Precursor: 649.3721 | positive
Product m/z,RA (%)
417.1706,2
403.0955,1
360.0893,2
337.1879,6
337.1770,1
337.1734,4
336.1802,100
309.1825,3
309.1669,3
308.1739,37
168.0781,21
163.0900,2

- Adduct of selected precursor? [2M+Na]+
- Give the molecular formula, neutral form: C17H23N5O
- Assign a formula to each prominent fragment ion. 336.1802 C17H23N5NaO+
- Tentative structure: O=C(Cn1nnnc1CCCc1ccccc1)NCC1CCC1
- Instrument: Bruker timsTOF Pro 2
- Energy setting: 40 eV
- CCS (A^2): 259.5
